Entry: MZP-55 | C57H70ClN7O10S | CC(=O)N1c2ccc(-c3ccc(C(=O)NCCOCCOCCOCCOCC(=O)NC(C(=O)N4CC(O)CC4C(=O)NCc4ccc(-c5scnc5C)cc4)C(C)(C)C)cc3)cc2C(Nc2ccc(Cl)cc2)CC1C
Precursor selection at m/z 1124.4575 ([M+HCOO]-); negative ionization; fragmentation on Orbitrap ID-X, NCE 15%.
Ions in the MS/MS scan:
strong (>30%): 87.003 608.252 1078.447 [C57H69ClN7O10S-]
medium (5-30%): 86.007 316.111
